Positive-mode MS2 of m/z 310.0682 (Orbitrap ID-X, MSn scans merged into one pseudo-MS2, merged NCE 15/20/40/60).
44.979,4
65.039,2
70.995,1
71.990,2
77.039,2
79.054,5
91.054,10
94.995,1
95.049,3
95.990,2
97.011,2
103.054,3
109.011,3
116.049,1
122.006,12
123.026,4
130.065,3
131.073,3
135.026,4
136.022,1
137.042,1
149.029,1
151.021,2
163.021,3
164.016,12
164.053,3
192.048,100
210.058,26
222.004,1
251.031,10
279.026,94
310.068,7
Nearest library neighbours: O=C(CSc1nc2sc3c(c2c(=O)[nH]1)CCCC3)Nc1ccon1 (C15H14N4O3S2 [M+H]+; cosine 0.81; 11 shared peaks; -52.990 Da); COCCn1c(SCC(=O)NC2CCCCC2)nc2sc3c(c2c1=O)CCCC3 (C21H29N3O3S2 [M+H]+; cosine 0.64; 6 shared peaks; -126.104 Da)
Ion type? [M+H]+
Composition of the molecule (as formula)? C13H15N3O2S2
What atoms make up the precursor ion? C13H16N3O2S2+
What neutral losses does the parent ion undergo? CH5N (methylamine) to 279.026
SMILES: CNC(=O)CSc1nc2sc3c(c2c(=O)[nH]1)CCCC3
